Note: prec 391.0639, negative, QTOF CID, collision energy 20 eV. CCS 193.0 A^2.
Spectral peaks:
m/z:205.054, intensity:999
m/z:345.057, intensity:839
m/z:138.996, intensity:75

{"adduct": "[M+HCOO]-", "formula": "C16H15ClN4OS", "precursor_ion": "C17H16ClN4O3S-", "fragments": "345.057 C16H14ClN4OS-; 205.054 C11H10ClN2-; 138.996 C5H3N2OS-", "groups": "urea, benzene ring, indole, thiazole, aryl chloride", "name": "9-chloro-N-[(1,3-thiazol-4-yl)methyl]-1H,2H,3H,4H-pyrazino[1,2-a]indole-2-carboxamide", "smiles": "s1cnc(CNC(=O)N2CCn3c(cc4c(Cl)cccc43)C2)c1"}
